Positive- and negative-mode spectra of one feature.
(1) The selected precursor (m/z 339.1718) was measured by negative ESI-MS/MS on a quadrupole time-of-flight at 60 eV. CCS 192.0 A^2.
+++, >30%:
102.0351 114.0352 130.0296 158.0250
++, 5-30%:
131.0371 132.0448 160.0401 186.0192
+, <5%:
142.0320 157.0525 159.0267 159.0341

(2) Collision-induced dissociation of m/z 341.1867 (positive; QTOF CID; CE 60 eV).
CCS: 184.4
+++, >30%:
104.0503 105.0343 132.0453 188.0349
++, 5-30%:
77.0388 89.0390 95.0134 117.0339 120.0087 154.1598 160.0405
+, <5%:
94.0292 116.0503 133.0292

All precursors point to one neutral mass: 340.1791 from 339.1718 as [M-H]-, 340.1794 from 341.1867 as [M+H]+.
Give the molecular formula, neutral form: C20H24N2O3
Fragment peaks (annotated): from the [M+H]+ precursor, 188.0349 C10H6NO3+, 132.0453 C8H6NO+, 105.0343 C7H5O+, 104.0503 C7H6N+, 77.0388 C6H5+
Proposed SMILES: c1cc(-c2ccco2)[nH]c(=O)c1C(=O)N1CCC2(CCCCC2)CC1
